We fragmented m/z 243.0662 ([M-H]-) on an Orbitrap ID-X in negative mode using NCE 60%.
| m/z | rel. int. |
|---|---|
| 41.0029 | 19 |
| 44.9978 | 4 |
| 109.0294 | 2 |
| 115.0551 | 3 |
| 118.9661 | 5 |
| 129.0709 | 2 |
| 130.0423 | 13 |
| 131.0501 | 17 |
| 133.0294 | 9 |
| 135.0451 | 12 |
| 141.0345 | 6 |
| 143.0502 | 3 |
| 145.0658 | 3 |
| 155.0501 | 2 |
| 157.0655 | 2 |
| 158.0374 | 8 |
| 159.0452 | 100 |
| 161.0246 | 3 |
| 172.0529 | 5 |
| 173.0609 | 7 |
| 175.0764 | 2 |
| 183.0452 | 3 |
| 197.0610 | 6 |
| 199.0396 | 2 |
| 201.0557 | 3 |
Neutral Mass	244.0736
Precursor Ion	C14H11O4-
Fragments	197.0610 C13H9O2-, 135.0451 C8H7O2-, 133.0294 C8H5O2-
Formula	C14H12O4
Rdbe	9
Class	Phenylpropanoids and polyketides > Stilbenes
Np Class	Shikimates and Phenylpropanoids > Stilbenoids > Monomeric stilbenes
Groups	phenol; benzene ring
Smiles	C(=Cc1ccc(O)c(O)c1)c1cc(O)cc(O)c1
Name	piceatannol
